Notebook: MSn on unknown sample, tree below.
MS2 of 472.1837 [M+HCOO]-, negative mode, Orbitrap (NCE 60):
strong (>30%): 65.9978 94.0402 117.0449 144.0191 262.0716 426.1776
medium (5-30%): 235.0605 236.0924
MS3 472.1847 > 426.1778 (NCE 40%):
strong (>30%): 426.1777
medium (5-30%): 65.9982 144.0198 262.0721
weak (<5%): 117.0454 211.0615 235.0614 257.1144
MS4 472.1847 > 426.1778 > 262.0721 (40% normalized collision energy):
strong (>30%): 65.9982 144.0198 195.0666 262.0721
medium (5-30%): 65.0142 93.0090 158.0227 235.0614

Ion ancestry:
C23H22N9O3- -(CH2O2)-> C22H20N9O-
Question: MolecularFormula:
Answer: C22H21N9O
Question: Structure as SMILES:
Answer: O=C(c1cn(-c2cc(Nc3ccccc3)ncn2)cn1)N1CCN(c2ncccn2)CC1
Question: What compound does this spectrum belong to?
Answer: N-PHENYL-6-{4-[4-(PYRIMIDIN-2-YL)PIPERAZINE-1-CARBONYL]-1H-IMIDAZOL-1-YL}PYRIMIDIN-4-AMINE
